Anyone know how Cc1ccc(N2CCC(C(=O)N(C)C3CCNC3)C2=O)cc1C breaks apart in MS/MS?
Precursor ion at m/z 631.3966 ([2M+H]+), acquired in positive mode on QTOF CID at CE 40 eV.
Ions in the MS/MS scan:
m/z (Th):
316.2025,216.1031,101.1088
height:
1.000,0.036,0.200
ann:
C18H26N3O2+,C13H14NO2+,C5H13N2+
CCS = 262.7
